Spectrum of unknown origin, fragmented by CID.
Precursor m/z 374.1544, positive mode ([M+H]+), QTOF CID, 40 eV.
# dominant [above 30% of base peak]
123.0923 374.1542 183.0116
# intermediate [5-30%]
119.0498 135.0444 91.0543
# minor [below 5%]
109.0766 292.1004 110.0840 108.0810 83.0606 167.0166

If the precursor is [M+H]+, then M = 374.1544 - 1.0073 = 373.1471 Da.
85 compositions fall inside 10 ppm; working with C19H23N3O3S (+3.0 ppm; RDBE 10).
MS2 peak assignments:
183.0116 C8H7O3S+, loss of C11H17N3
123.0923 C7H11N2+, loss of C12H13NO3S
119.0498 C8H7O+, loss of C11H17N3O2S
109.0766 C6H9N2+, loss of C13H15NO3S
91.0543 C7H7+, loss of C12H17N3O3S; benzyl/tropylium
Confirmed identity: 8-(2,3-dihydro-1-benzofuran-7-sulfonyl)-3-(1-methyl-1H-pyrazol-5-yl)-8-azabicyclo[3.2.1]octane, C19H23N3O3S, Cn1nccc1C1CC2CCC(C1)N2S(=O)(=O)c1cccc2c1OCC2
